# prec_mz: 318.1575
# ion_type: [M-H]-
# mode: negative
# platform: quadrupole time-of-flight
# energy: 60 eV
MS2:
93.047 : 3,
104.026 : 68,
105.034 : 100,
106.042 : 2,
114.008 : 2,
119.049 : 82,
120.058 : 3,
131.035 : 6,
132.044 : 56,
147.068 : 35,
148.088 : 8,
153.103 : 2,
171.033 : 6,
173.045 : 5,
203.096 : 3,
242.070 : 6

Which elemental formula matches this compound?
C15H21N5O3
Inferred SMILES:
CCCN(CC(=O)O)C(=O)c1cn(C)nc1-c1cnn(CC)c1
